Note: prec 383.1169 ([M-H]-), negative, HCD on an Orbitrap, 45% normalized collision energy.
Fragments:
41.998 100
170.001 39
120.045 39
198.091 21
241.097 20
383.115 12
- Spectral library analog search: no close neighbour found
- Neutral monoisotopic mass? 384.1241
- Which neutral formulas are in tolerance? C21H21ClN2O3 (+0.3 ppm), C17H22FN2O5P (-2.2 ppm), C11H22ClFN8O2S (-4.5 ppm); 65 CHNOPSFCl formulas within 5 ppm
- Give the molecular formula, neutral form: C21H21ClN2O3
- Fragment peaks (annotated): 198.091 C13H12NO-, 170.001 C7H5ClNO2-, 120.045 C7H6NO-, 41.998 CNO-
- What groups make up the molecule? amide; methoxy; benzene ring; piperidine; pyrrolidine; aryl chloride
- SMILES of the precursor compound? COc1cc(Cl)ccc1C(=O)N1CC2CC(NC(=O)c3ccccc3)C1C2
